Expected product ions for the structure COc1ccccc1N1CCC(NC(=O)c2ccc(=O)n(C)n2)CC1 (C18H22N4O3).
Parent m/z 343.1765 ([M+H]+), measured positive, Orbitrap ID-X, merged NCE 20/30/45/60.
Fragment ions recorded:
strong (>30%): 190.1228 [C12H16NO+] 343.1766 [C18H23N4O3+]
medium (5-30%): 136.0756 [C8H10NO+] 55.0541 [C4H7+] 121.0520 162.0913 [C10H12NO+] 220.1085 [C11H14N3O2+] 174.0914 [C11H12NO+] 137.0345 [C6H5N2O2+] 134.0598 [C8H8NO+] 155.0450 120.0442 [C7H6NO+]
weak (<5%): 130.0651 [C9H8N+] 133.0520 147.0676 160.0755 [C10H10NO+]
